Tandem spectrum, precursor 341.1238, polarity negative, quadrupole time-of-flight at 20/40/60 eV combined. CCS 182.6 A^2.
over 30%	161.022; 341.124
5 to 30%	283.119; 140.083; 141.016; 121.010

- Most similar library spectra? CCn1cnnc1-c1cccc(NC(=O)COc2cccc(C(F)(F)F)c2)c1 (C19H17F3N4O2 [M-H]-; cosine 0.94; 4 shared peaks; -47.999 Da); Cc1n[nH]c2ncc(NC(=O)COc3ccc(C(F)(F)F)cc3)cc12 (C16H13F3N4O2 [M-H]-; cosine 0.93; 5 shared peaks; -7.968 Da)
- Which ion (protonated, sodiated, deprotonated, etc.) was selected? [M-H]-
- Anyone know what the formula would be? C15H17F3N4O2
- Output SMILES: FC(F)(F)c1ccc(OCC(=O)Nc2nc(C(C)C)nn2C)cc1
- Molecule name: N-[1-methyl-3-(propan-2-yl)-1H-1,2,4-triazol-5-yl]-2-[4-(trifluoromethyl)phenoxy]acetamide
